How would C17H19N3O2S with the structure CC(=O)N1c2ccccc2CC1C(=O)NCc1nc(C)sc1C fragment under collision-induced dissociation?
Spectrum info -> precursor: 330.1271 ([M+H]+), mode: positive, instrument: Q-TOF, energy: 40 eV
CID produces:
# Tall
118.0658 [C8H8N+]
# Medium
126.0378 [C6H8NS+] / 85.0116
# Short
91.0550 [C7H7+]
